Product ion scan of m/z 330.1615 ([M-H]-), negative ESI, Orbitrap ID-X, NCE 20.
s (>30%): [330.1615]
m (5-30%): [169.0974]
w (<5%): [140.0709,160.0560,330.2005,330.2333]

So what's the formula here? C18H22FN3O2
What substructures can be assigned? amide, lactam, benzene ring, indole, aryl fluoride
Compound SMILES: CC(C)NC(=O)C1CC(=O)N(CCc2c[nH]c3ccc(F)cc23)C1
What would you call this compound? 1-[2-(5-fluoro-1H-indol-3-yl)ethyl]-5-oxo-N-(propan-2-yl)pyrrolidine-3-carboxamide
